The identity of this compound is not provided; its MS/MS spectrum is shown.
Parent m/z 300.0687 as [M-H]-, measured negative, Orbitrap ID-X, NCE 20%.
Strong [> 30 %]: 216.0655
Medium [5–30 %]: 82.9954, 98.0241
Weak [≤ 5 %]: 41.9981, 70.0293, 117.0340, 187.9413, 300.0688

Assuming [M-H]-, subtracting the adduct gives 300.0687 + 1.0073 = 301.0760 Da for the neutral.
Taking C16H15NO3S from the 24 candidates at 5 ppm (-4.3 ppm error, RDBE 10).
Going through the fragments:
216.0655 C12H10NO3-, loss of C4H4S
98.0241 C4H4NO2-, loss of C12H10OS
82.9954 C4H3S-, loss of C12H11NO3
Bond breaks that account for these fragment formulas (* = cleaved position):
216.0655 *C(C)(O)CNC(=O)c1cc2ccccc2o1
98.0241 *C(=O)NCC(*)(C)O
82.9954 *c1cccs1
ID: c12ccccc1oc(C(=O)NCC(C)(O)c1cccs1)c2  FORMULA: C16H15NO3S
